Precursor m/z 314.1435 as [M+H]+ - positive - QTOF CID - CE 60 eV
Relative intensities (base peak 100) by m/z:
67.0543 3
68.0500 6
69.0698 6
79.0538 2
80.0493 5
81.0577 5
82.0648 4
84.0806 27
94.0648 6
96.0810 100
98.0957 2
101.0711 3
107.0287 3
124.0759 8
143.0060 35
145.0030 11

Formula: C15H21ClFN3O
Smiles: C1CN(CC(=O)NC)CCC1NCc1c(F)cccc1Cl
